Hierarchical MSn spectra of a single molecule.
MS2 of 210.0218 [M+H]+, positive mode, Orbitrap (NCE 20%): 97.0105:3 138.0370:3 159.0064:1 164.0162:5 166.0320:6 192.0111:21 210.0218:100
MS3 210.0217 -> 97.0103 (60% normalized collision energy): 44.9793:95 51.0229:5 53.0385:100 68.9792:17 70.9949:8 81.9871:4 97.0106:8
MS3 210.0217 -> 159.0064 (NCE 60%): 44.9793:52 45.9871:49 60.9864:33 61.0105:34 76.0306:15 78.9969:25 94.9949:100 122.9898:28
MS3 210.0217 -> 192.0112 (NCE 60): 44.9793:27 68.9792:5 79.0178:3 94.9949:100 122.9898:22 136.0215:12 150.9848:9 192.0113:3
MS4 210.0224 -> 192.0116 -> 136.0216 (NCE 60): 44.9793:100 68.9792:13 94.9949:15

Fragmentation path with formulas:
C9H8NO3S+ -(H2O)-> C9H6NO2S+ -(C2O2)-> C7H6NS+
1. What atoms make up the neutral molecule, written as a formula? C9H7NO3S
2. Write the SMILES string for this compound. Cc1nc(-c2cc(C(=O)O)co2)cs1
3. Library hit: 5-(2-methyl-1,3-thiazol-4-yl)furan-3-carboxylic acid
